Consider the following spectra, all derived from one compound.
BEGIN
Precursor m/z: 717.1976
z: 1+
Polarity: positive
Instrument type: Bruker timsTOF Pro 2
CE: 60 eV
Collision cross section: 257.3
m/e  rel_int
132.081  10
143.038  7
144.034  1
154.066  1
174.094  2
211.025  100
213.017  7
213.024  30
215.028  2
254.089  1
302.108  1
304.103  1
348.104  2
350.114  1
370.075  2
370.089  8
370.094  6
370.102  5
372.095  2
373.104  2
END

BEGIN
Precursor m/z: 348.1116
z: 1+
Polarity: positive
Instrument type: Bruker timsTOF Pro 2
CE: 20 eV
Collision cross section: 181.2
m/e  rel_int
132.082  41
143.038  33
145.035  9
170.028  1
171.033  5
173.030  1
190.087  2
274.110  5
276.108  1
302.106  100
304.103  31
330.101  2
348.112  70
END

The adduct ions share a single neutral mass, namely 347.1042 from 717.1976 as [2M+Na]+; 347.1043 from 348.1116 as [M+H]+.
Question: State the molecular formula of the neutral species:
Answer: C17H18ClN3O3
Question: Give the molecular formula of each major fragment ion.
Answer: from the [2M+Na]+ precursor, 143.038 C6H8ClN2+; 132.081 C9H10N+
Question: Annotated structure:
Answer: Cc1c(Cl)c(C)nn1CC(=O)N1CCc2ccccc2C1C(=O)O
